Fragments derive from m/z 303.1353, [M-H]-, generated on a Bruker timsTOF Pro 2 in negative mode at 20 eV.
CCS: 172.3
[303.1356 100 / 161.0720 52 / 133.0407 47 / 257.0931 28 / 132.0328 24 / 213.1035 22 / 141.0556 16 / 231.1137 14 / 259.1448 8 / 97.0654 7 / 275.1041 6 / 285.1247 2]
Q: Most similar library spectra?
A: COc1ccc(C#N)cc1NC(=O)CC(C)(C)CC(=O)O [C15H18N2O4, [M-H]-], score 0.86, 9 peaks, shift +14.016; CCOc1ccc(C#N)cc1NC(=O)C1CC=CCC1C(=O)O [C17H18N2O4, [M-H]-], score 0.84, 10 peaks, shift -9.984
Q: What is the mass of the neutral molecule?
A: 304.1423
Q: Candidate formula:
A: C16H20N2O4
Q: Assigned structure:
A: CCOc1ccc(C#N)cc1NC(=O)CC(C)(C)CC(=O)O
Q: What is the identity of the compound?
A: 4-[(5-cyano-2-ethoxyphenyl)carbamoyl]-3,3-dimethylbutanoic acid
